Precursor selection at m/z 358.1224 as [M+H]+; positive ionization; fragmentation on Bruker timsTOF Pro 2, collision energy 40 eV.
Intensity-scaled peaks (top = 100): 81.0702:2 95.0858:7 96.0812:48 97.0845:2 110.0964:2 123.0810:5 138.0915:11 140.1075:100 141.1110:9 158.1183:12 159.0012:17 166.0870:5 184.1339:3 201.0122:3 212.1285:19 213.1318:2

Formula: C17H21ClFNO4
Name: 3-{1-[3-(2-chloro-4-fluorophenoxy)propanoyl]piperidin-3-yl}propanoic acid
Smiles: O=C(O)CCC1CCCN(C(=O)CCOc2ccc(F)cc2Cl)C1
